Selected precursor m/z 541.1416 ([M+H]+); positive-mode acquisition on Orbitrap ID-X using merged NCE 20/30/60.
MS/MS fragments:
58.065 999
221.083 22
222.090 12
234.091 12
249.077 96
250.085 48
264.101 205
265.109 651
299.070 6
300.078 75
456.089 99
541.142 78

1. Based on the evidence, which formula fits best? C25H25ClN6O4S
2. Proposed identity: Pilaralisib
3. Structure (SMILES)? c1(Nc2cc(OC)ccc2Cl)nc2ccccc2nc1NS(=O)(=O)c1cccc(NC(=O)C(C)(C)N)c1
